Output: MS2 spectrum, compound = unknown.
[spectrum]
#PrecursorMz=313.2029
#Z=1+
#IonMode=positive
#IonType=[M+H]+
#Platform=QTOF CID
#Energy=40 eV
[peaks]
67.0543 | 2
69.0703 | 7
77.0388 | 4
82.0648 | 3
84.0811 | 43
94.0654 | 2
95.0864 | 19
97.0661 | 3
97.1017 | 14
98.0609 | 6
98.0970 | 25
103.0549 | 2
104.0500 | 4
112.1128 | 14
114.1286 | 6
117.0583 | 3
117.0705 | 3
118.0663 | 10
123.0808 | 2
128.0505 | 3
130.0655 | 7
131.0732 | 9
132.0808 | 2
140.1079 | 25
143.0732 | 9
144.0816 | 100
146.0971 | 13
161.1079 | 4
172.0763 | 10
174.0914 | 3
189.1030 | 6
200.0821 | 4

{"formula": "C18H24N4O", "smiles": "Cc1c(CC(=O)N2CCCC2C(C)C)nnn1-c1ccccc1"}
